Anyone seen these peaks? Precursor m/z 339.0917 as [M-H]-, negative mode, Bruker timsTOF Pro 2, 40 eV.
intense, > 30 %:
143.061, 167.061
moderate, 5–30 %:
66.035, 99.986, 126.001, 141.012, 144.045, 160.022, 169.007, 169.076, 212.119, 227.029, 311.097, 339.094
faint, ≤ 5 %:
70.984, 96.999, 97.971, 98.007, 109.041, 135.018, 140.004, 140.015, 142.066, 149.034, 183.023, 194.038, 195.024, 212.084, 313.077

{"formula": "C17H16N4O2S", "smiles": "O=C(c1csc(=O)[nH]1)N1CCN(c2ccc3ccccc3n2)CC1"}
